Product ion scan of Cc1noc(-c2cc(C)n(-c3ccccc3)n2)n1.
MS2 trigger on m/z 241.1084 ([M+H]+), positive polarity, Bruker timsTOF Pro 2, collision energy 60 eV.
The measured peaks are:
      m/z intensità
-------------------
  77.0396        29
  89.0397        84
 103.0553        16
 114.0351        24
 115.0427        82
 142.0535       100
 155.0613        31
